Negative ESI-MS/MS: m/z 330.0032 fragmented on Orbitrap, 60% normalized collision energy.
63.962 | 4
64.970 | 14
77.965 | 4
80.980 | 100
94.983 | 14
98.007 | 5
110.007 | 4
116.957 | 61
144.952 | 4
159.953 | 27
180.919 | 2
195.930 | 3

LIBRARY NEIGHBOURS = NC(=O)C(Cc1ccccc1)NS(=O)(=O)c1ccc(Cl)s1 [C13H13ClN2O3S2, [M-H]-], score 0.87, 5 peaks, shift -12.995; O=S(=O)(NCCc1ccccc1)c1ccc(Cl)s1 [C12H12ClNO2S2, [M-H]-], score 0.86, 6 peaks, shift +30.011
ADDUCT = [M-H]-
FORMULA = C13H14ClNO3S2
GROUPS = alcohol; sulfonamide; benzene ring; thiophene; aryl chloride
SMILES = O=S(=O)(NCC(O)Cc1ccccc1)c1ccc(Cl)s1
